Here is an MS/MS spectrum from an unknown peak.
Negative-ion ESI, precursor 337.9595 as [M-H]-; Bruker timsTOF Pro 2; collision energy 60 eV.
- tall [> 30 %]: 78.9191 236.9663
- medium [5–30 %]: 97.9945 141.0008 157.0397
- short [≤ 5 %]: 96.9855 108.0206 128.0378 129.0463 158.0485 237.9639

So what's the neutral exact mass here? 338.9677. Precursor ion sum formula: C12H9BrN3O2S-. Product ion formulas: 97.9945 C3H2N2S-; 78.9191 Br-. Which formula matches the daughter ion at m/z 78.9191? Br-. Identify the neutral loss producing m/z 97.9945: C9H7BrNO2. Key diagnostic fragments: 78.9191 = bromide. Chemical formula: C12H10BrN3O2S. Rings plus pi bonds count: 9. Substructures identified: amide, benzene ring, thiazole, aryl bromide. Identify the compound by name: 2-(3-bromo-5-methylbenzamido)-1,3-thiazole-5-carboxamide. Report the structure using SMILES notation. Cc1cc(Br)cc(C(=O)Nc2ncc(C(N)=O)s2)c1.
